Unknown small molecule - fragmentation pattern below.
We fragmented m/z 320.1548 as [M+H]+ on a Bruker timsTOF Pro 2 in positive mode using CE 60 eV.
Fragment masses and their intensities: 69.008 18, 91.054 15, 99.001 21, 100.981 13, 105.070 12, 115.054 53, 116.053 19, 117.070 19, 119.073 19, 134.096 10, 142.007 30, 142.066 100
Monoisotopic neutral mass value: 319.1467. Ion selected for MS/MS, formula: C15H22N5OS+. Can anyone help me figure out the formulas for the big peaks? 142.066 C10H8N+, 142.007 C4H4N3OS+, 117.070 C9H9+, 115.054 C9H7+, 105.070 C8H9+, 99.001 C3H3N2S+, 91.054 C7H7+, 69.008 C2HN2O+. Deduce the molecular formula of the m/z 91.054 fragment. C7H7+. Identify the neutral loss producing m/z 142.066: C5H14N4OS. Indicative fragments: 91.054 = benzyl/tropylium. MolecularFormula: C15H21N5OS. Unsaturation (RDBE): 8. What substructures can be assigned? tertiary amine, urea, benzene ring. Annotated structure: Cc1ccc(C(CNC(=O)Nc2nnc(C)s2)N(C)C)cc1. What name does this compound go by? 1-[2-(dimethylamino)-2-(4-methylphenyl)ethyl]-3-(5-methyl-1,3,4-thiadiazol-2-yl)urea.
